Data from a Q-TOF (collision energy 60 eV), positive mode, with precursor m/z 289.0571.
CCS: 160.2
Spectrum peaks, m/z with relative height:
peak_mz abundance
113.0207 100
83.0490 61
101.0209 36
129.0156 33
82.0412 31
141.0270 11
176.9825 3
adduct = [M+H]+
formula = C10H10F2N4O2S
groups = sulfonamide; benzene ring; aryl fluoride
name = 2,4-difluoro-N-methyl-N-[(4H-1,2,4-triazol-3-yl)methyl]benzene-1-sulfonamide
smiles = CN(Cc1nnc[nH]1)S(=O)(=O)c1ccc(F)cc1F
